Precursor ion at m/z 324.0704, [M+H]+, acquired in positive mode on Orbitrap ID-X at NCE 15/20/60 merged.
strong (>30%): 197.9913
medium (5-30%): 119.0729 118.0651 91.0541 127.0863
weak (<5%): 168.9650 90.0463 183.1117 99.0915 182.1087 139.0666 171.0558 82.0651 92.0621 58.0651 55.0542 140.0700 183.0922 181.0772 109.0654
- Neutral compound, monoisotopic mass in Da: 323.0633
- Top-ranked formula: C14H18BrN3O
- What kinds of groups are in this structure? aniline nitrogen, benzene ring, aryl bromide
- Compound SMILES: Cc1ccc(NCc2nc(CC(C)C)no2)cc1Br
